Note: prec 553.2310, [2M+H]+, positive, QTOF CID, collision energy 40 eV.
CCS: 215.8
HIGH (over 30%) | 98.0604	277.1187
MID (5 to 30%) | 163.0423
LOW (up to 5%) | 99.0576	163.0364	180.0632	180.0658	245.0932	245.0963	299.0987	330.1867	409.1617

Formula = C14H16N2O4
Smiles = COC(=O)c1cccc(C(=O)NC2CC(=O)N(C)C2)c1
